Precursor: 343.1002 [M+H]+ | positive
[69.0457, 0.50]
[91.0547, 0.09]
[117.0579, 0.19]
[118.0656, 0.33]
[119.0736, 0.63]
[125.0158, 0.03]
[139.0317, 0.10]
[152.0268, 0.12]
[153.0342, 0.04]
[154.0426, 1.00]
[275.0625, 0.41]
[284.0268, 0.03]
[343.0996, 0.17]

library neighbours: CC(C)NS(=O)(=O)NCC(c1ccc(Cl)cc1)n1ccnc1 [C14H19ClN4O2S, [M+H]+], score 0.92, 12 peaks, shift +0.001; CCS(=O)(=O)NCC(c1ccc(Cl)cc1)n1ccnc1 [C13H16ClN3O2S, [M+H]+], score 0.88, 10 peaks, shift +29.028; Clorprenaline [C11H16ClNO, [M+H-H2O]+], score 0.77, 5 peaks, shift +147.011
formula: C14H19ClN4O2S
precursor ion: C14H20ClN4O2S+
fragments: 275.0625 C11H16ClN2O2S+; 119.0736 C8H9N+; 69.0457 C3H5N2+
smiles: CCCNS(=O)(=O)NCC(c1ccc(Cl)cc1)n1ccnc1
instrument: Bruker timsTOF Pro 2
collision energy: 20/40/60 eV combined
ccs: 182.3
